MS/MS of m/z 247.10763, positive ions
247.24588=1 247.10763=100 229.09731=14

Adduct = [M+H]+
Neutral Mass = 246.1004
Formula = C13H14N2O3
Precursor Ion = C13H15N2O3+
Fragments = 229.09731 C13H13N2O2+
Neutral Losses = H2O (water) to 229.09731
Groups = carboxylic acid; methoxy; benzene ring; pyrazole
Smiles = COc1ccc(C(=O)O)cc1-n1nc(C)cc1C
Instrument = Orbitrap ID-X
Collision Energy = NCE 20%
